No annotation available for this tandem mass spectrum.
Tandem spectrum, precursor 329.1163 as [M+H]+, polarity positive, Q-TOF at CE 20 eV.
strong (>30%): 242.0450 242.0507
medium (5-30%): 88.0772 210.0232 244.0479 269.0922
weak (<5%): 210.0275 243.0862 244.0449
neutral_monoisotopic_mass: 328.1093. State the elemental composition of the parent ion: C14H21N2O5S+. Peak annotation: 210.0232 C9H8NO3S+; 88.0772 C4H10NO+. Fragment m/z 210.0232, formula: C9H8NO3S+. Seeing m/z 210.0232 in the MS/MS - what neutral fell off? C5H13NO2. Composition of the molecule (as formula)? C14H20N2O5S. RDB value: 6. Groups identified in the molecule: amide; methoxy; sulfonamide; benzene ring; morpholine. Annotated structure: C(C)(OC)C(=O)Nc1ccccc1S(=O)(=O)N1CCOCC1.
